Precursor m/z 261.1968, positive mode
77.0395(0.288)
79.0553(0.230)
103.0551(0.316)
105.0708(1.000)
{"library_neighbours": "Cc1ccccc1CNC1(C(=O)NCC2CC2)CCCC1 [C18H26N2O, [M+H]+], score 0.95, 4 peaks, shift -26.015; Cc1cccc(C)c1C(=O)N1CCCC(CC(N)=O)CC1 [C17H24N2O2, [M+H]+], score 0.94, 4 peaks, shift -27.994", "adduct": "[M+H]+", "neutral_mass": "260.1889", "formula": "C16H24N2O", "precursor_ion": "C16H25N2O+", "smiles": "CC(N)C(=O)N(CCc1ccccc1)C1CCCC1", "instrument": "Bruker timsTOF Pro 2", "collision_energy": "60 eV", "ccs": "161.5"}
